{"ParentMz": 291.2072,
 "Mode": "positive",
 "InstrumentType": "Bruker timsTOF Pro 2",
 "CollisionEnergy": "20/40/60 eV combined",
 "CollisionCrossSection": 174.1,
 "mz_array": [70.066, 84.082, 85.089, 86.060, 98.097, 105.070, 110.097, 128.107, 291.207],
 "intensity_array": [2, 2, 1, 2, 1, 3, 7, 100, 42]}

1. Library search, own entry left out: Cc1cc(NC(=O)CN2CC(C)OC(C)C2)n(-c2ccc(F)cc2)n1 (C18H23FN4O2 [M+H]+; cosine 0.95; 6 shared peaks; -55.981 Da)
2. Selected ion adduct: [M+H]+
3. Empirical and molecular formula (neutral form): C17H26N2O2
4. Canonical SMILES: C1(C)CN(CCC(=O)NC(C)c2ccccc2)CC(C)O1
